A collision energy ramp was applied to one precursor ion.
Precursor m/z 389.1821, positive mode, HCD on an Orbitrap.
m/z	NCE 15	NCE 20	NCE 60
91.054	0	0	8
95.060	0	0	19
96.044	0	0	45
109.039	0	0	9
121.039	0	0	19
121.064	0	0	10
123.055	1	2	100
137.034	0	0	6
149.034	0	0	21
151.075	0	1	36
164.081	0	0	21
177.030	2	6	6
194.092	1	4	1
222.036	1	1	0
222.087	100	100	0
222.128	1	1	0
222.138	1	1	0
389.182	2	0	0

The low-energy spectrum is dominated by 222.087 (C10H12N3O3+), the high-energy spectrum by 123.055 (C6H7N2O+).
Q: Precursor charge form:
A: [M+H]+
Q: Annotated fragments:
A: 222.087 C10H12N3O3+; 164.081 C8H10N3O+; 151.075 C9H11O2+; 149.034 C7H5N2O2+; 123.055 C6H7N2O+; 121.039 C6H5N2O+; 96.044 C5H6NO+; 95.060 C5H7N2+
Q: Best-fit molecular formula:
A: C19H24N4O5
Q: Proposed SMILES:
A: CCNC(=O)Nc1ccc(OCC(=O)NCc2cc(OC)cc(OC)c2)nc1
Q: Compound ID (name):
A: N-[(3,5-DIMETHOXYPHENYL)METHYL]-2-({5-[(ETHYLCARBAMOYL)AMINO]PYRIDIN-2-YL}OXY)ACETAMIDE
